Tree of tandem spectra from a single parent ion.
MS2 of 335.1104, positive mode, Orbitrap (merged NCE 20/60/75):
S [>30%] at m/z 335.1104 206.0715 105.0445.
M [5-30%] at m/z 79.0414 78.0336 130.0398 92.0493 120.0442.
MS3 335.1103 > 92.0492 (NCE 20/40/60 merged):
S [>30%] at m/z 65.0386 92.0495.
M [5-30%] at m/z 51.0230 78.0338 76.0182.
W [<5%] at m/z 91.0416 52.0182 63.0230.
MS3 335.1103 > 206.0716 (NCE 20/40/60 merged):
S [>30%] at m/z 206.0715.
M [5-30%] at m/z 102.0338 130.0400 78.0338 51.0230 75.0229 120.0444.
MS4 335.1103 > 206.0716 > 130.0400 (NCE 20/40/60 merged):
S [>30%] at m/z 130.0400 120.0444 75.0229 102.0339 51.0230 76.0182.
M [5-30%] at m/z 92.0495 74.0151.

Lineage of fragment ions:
C19H13F2N4+ -(C13H7F2N3)-> C6H6N+
C19H13F2N4+ -(C6H5F2N)-> C13H8N3+
1. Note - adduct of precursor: [M+H]+
2. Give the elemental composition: C19H12F2N4
3. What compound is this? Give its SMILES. Fc1ccc(Nc2nc(-c3ccncc3)nc3ccccc23)cc1F
